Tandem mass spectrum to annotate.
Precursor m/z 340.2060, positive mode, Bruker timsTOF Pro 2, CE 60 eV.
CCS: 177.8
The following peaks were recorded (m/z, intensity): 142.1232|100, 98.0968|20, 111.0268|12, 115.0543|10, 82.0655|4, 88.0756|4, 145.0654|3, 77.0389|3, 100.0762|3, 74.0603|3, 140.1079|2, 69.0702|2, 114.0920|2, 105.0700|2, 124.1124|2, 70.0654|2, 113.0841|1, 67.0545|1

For [M+H]+ the neutral molecule weighs 340.2060 - 1.0073 = 339.1987.
Accurate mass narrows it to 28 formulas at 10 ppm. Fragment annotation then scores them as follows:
C17H29N3O2S +2.0 ppm, 100%
C22H26FNO -3.3 ppm, 93%
C14H25N7O3 -9.3 ppm, 93%
A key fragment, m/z 111.0268, matches C6H7S+ derived from C17H29N3O2S and has no counterpart in C14H25N7O3.
best_formula=C17H29N3O2S ppm_error=+2.0 rdbe=5
With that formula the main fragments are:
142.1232 C8H16NO+, loss of C9H14N2OS
111.0268 C6H7S+, loss of C11H23N3O2
98.0968 C6H12N+, loss of C11H18N2O2S
88.0756 C4H10NO+, loss of C13H20N2OS
82.0655 C5H8N+, loss of C12H22N2O2S
Identification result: 2-({[1-(2-hydroxyethyl)piperidin-4-yl]methyl}(methyl)amino)-N-[1-(thiophen-2-yl)ethyl]acetamide (C17H29N3O2S) with SMILES C1CN(CCO)CCC1CN(C)CC(=O)NC(C)c1cccs1.
